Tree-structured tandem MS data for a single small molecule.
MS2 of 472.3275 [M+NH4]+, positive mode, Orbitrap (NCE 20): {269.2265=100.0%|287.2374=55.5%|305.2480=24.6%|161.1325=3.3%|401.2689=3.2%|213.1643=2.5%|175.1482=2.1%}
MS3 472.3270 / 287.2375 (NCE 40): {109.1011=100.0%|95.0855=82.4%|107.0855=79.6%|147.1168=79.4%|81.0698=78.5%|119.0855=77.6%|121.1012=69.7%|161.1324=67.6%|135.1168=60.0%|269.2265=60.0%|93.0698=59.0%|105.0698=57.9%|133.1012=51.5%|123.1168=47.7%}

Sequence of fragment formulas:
C25H46NO7+, minus C5H15NO6 gives C20H31O+
Formula	C25H42O7
Smiles	C=C1C(OC2OCC(O)C(O)C2O)CC2C(C)(C)C(O)CCC2(C)C1CCC(C)=CCO
